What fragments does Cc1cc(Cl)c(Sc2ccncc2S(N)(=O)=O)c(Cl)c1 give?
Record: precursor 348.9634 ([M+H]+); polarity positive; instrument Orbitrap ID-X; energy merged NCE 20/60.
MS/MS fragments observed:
(67.0414,4)
(93.0445,2)
(94.0523,5)
(98.0056,6)
(126.0243,2)
(198.0371,3)
(199.0449,5)
(233.0060,4)
(234.0138,77)
(348.9627,100)
